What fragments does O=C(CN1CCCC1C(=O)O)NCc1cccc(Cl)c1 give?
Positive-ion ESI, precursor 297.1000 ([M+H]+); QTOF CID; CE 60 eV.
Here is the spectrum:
strong (>30%): 70.065 [C4H8N+] 82.066 [C5H8N+] 100.076 [C5H10NO+] 125.016 [C7H6Cl+]
medium (5-30%): 80.049 [C5H6N+] 84.081 [C5H10N+] 89.039 [C7H5+] 99.000 128.071 [C6H10NO2+]
weak (<5%): 90.047 [C7H6+]
